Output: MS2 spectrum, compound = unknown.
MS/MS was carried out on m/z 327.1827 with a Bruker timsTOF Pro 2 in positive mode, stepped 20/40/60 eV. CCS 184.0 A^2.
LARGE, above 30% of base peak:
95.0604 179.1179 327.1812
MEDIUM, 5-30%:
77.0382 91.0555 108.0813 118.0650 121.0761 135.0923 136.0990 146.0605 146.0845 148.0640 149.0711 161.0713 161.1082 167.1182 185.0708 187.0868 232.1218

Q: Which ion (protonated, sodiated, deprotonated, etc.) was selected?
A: [M+H]+
Q: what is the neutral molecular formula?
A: C18H22N4O2
Q: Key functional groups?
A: aniline nitrogen, benzene ring, pyrazole
Q: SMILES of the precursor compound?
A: Cc1nc2ccc(NCC3CCCOC3c3ccnn3C)cc2o1
